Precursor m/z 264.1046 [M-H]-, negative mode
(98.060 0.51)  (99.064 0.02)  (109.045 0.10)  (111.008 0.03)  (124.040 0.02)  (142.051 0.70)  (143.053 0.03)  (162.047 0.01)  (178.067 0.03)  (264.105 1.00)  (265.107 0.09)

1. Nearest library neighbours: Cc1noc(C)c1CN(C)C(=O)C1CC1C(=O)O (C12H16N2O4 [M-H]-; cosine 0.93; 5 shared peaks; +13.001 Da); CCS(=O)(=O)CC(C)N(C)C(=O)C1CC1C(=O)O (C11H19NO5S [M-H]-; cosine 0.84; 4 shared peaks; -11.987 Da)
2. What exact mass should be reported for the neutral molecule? 265.1114
3. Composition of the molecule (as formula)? C14H16FNO3
4. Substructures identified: carboxylic acid; amide; benzene ring; aryl fluoride
5. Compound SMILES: CN(CCc1ccc(F)cc1)C(=O)C1CC1C(=O)O
6. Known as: 2-{[2-(4-fluorophenyl)ethyl](methyl)carbamoyl}cyclopropane-1-carboxylic acid
7. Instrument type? Bruker timsTOF Pro 2
8. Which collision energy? 20 eV
9. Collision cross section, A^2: 237.2
